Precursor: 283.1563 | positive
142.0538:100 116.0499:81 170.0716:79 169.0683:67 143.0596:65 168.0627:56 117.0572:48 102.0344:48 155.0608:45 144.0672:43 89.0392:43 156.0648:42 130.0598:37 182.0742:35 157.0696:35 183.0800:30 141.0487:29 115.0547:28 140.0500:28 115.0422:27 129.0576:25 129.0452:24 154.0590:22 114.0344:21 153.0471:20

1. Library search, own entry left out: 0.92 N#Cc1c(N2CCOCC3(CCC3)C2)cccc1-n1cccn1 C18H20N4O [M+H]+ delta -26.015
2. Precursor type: [M+H]+
3. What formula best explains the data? C16H18N4O
4. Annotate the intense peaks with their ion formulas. 170.0716 C10H8N3+, 155.0608 C10H7N2+, 144.0672 C9H8N2+, 143.0596 C9H7N2+, 142.0538 C9H6N2+, 140.0500 C10H6N+, 115.0422 C8H5N+, 102.0344 C7H4N+
5. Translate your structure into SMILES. CC1COCCN(c2cccc(-n3cccn3)c2C#N)C1
6. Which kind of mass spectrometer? Bruker timsTOF Pro 2
7. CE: 60 eV
